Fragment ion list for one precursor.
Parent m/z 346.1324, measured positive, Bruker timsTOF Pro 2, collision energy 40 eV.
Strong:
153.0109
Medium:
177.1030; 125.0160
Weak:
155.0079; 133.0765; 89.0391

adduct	[M+H]+
formula	C18H20ClN3O2
smiles	Cc1cccc(Cl)c1C(=O)NCc1cccc(N2CCOCC2)n1
